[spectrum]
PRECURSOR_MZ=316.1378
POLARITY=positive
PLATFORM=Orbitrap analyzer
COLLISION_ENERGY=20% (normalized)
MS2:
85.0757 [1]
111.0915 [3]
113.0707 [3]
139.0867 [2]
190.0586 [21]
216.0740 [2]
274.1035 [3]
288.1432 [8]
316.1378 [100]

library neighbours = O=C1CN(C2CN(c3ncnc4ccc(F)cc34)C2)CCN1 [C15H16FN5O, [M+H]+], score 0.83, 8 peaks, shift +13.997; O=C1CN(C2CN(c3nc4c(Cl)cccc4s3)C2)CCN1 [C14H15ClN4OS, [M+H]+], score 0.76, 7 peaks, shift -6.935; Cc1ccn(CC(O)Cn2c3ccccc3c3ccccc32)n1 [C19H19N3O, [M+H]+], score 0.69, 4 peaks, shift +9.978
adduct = [M+H]+
candidate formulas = C13H16F3N5O (-0.5 ppm), C12H23F2NO4S (-3.4 ppm), C18H21NO2S (+3.9 ppm); 18 CHNOPSFCl formulas within 5 ppm
formula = C13H16F3N5O
fragments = 288.1432 C12H17F3N5+; 190.0586 C7H7F3N3+; 111.0915 C6H11N2+
smiles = Cc1nc(N2CC(N3CCNC(=O)C3)C2)cc(C(F)(F)F)n1
